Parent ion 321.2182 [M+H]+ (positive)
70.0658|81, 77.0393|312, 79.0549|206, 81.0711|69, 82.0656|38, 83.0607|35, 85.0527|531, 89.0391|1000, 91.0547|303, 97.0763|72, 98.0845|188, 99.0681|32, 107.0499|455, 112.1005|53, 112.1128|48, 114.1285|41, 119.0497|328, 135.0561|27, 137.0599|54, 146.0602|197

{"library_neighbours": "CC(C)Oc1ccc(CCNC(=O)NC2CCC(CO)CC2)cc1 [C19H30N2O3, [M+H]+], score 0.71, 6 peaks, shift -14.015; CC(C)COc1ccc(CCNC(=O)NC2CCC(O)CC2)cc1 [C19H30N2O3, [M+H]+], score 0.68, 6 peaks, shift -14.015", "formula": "C18H28N2O3", "precursor_ion": "C18H29N2O3+", "smiles": "CC(C)CC1CN(C)CCN1C(=O)COc1ccc(CO)cc1", "name": "2-[4-(hydroxymethyl)phenoxy]-1-[4-methyl-2-(2-methylpropyl)piperazin-1-yl]ethan-1-one", "instrument": "Bruker timsTOF Pro 2", "collision_energy": "60 eV", "ccs": "177.7"}
